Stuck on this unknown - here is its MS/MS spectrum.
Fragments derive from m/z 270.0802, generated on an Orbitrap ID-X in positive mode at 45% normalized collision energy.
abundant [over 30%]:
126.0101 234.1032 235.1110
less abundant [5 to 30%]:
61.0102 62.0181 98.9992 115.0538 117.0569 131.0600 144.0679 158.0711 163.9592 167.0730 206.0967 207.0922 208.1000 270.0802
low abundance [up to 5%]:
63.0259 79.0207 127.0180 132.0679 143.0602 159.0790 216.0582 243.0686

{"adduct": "[M+H]+", "formula": "C15H12ClN3", "smiles": "Clc1ccc(Nc2cccc(-c3cn[nH]c3)c2)cc1", "name": "GKI-1"}
